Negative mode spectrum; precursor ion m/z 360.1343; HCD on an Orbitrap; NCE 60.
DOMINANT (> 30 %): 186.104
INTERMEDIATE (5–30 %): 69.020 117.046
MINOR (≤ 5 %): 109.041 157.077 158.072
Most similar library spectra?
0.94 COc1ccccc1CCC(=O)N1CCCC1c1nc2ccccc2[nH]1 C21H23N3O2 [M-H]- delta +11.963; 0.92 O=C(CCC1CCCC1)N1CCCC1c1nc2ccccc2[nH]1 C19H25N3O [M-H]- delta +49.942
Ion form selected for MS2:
[M+Cl]-
Which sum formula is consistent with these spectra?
C16H19N7O
2D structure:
O=C(CCCn1cnnn1)N1CCCC1c1nc2ccccc2[nH]1
